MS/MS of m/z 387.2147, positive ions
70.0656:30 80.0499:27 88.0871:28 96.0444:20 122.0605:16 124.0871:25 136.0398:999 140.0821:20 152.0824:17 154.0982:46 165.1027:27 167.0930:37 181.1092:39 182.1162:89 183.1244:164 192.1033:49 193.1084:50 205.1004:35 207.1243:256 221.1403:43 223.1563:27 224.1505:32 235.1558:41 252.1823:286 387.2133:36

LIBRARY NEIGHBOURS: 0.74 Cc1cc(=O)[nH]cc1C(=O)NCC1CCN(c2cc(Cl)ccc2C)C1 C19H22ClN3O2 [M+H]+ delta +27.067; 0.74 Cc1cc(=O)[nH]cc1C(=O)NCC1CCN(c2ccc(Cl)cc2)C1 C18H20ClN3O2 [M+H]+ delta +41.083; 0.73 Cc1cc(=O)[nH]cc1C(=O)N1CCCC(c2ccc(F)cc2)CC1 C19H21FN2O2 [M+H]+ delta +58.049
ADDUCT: [M+H]+
FORMULA: C19H26N6O3
SMILES: Cc1ccnc(O)c1C(=O)N1CCC(N(C)Cc2cc(=O)[nH]c(N(C)C)n2)C1
INSTRUMENT: Bruker timsTOF Pro 2
COLLISION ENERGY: 40 eV
CCS: 187.2
